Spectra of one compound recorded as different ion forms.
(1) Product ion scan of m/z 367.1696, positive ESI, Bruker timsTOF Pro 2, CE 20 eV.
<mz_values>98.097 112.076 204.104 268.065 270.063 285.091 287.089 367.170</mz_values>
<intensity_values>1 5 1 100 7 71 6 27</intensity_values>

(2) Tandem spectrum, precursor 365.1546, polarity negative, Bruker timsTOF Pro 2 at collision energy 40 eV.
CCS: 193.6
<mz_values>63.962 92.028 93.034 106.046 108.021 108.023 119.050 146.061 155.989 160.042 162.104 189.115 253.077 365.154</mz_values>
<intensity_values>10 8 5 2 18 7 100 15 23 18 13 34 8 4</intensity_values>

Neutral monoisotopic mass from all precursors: 366.1623 from 367.1696 as [M+H]+; 366.1619 from 365.1546 as [M-H]-.
{"formula": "C18H26N2O4S", "fragments": "from the [M-H]- precursor, 160.042 C6H10NO2S-; 146.061 C9H8NO-; 119.050 C8H7O-; 92.028 C6H4O-; 63.962 O2S-", "smiles": "c1cc(S(=O)(=O)NC2CCCCC2)ccc1OCC(=O)N1CCCC1", "name": "N-cyclohexyl-4-[2-oxo-2-(pyrrolidin-1-yl)ethoxy]benzene-1-sulfonamide"}
